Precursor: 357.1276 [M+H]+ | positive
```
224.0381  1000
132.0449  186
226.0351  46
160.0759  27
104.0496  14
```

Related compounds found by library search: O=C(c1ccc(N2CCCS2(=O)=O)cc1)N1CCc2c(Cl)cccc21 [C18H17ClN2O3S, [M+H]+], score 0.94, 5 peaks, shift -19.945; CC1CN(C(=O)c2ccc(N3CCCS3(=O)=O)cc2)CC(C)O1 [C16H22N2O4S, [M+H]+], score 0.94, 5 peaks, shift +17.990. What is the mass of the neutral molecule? 356.1195. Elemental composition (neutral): C19H20N2O3S. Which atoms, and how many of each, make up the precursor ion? C19H21N2O3S+. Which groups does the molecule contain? amide; aniline nitrogen; sulfonamide; benzene ring. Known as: 2-[4-(2-methyl-2,3-dihydro-1H-indole-1-carbonyl)phenyl]-1lambda6,2-thiazolidine-1,1-dione. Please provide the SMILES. CC1Cc2ccccc2N1C(=O)c1ccc(N2CCCS2(=O)=O)cc1. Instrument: Bruker timsTOF Pro 2. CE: 40 eV. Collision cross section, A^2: 187.3.
